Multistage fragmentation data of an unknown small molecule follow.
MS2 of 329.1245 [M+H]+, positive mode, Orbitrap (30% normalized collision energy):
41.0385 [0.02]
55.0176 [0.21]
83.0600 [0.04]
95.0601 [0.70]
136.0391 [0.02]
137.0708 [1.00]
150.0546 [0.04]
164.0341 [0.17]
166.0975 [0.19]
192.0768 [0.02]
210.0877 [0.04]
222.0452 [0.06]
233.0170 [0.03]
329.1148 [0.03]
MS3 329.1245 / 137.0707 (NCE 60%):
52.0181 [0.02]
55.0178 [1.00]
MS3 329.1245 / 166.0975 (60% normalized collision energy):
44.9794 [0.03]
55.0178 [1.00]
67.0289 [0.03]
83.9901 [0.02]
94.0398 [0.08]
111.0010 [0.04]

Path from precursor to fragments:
C16H17N4O4+, minus C9H8N2O3 gives C7H9N2O+
C16H17N4O4+, minus C8H5NO3 gives C8H12N3O+
FORMULA	C16H16N4O4
SMILES	O=C(Nc1ccc2c(c1)OCO2)N1CC(c2nc(C3CC3)no2)C1
